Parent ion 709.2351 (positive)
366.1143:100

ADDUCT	[2M+Na]+
NEUTRAL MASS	343.1242
FORMULA	C19H21NO3S
FRAGMENTS	366.1143 C19H21NNaO3S+
SMILES	O=C(NC1CCCC1)c1ccccc1CS(=O)(=O)c1ccccc1
INSTRUMENT	Bruker timsTOF Pro 2
COLLISION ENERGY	40 eV
CCS	260.4
